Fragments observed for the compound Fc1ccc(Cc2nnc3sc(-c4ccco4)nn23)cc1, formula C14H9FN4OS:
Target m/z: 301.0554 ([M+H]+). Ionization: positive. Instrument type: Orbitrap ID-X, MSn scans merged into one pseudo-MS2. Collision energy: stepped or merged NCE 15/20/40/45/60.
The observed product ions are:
[301.0554   1.00, 107.0236   0.27, 109.0445   0.22, 53.0133   0.08, 110.9896   0.08, 55.0176   0.07, 79.0288   0.06, 95.9899   0.04]
